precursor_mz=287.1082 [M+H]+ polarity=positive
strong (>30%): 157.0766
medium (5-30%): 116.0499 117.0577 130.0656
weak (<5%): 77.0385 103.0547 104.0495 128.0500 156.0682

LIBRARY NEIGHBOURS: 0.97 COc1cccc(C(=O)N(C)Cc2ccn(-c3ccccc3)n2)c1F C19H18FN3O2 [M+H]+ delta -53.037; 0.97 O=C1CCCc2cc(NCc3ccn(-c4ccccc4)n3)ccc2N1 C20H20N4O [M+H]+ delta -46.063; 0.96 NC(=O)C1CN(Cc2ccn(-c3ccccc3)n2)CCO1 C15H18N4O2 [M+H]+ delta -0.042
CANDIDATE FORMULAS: C10H23O5PS (+1.9 ppm), C13H14N6S (+3.0 ppm), C12H24ClFS2 (+6.0 ppm), C9H20ClFN4OS (-7.4 ppm); 40 CHNOPSFCl formulas within 10 ppm
FORMULA: C13H14N6S
GROUPS: thioether; benzene ring; pyrazole
SMILES: Cn1c(N)nnc1SCc1ccn(-c2ccccc2)n1
NAME: 4-methyl-5-{[(1-phenyl-1H-pyrazol-3-yl)methyl]sulfanyl}-4H-1,2,4-triazol-3-amine
INSTRUMENT: Bruker timsTOF Pro 2
COLLISION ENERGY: 40 eV
CCS: 165.1
